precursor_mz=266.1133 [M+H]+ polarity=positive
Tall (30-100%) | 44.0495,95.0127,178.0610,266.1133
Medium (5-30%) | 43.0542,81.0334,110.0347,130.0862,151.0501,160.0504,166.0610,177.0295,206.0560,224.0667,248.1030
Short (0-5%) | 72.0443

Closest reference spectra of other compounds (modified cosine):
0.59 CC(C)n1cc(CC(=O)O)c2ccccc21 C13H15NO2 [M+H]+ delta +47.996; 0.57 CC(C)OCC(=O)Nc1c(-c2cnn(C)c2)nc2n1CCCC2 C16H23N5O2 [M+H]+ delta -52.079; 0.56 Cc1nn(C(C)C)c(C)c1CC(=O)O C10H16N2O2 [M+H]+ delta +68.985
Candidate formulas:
C10H17F2N3OS (-0.1 ppm), C12H15N3O4 (-0.9 ppm), C12H21ClFNS (-2.7 ppm), C7H15F4N3O3 (+4.0 ppm); 6 CHNOPSFCl formulas within 5 ppm
Best-fit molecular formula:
C12H15N3O4
Best-matching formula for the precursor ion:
C12H16N3O4+
What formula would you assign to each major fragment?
178.0610 C8H8N3O2+; 95.0127 C5H3O2+; 44.0495 C2H6N+
Unsaturation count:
7
Resolved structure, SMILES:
CCCOCC(=O)NCc1noc(-c2ccco2)n1
Which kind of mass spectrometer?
Orbitrap ID-X
Energy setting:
15% (normalized)
